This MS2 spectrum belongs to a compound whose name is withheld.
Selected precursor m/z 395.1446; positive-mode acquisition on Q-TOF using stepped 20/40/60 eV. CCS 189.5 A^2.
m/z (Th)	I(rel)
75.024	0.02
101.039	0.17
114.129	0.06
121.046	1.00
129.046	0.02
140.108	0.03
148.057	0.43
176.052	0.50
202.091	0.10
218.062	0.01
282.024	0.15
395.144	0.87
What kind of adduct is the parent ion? [M+H]+. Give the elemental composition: C19H23FN2O4S. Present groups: amide, benzene ring, piperidine, aryl fluoride. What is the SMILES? CCC1CCCCN1C(=O)CS(=O)(=O)Cc1coc(-c2cccc(F)c2)n1.
